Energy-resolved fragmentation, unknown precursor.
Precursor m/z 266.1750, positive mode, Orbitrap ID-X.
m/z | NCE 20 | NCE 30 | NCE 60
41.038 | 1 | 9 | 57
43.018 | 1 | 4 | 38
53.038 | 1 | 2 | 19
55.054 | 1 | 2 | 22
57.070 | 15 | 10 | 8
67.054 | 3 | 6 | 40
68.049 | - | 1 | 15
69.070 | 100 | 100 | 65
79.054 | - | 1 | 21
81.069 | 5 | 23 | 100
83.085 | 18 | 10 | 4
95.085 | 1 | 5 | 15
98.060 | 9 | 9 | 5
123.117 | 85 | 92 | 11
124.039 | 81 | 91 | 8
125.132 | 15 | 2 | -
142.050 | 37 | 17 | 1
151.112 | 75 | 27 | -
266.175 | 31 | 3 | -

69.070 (C5H9+) dominates at low energy and 81.069 (C6H9+) at high energy.
How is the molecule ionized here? [M+H]+. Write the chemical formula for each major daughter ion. 151.112 C10H15O+, 142.050 C6H8NO3+, 125.132 C9H17+, 124.039 C6H6NO2+, 123.117 C9H15+, 95.085 C7H11+, 83.085 C6H11+, 81.069 C6H9+. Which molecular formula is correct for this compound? C15H23NO3. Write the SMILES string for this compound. OC(=O)C1CC(NC(=O)C2C(C=C(C)C)C2(C)C)C1.
